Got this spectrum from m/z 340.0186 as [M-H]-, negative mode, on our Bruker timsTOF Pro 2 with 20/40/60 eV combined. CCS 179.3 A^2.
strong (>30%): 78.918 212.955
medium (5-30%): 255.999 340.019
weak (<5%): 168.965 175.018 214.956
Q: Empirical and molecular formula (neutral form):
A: C14H16BrNO4
Q: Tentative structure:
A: Cc1c(Br)cccc1C(=O)N1CCOC(CC(=O)O)C1
